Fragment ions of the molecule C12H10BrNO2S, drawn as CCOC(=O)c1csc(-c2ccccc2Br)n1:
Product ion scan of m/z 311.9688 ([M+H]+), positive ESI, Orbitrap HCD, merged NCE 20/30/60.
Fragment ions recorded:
ProductMz,I(rel),assignment
56.979,29,
84.974,3,
159.014,18,C9H5NS+
187.008,4,C10H5NOS+
193.960,4,
237.932,28,C9H5BrNS+
283.937,100,C10H7BrNO2S+
311.969,20,C12H11BrNO2S+
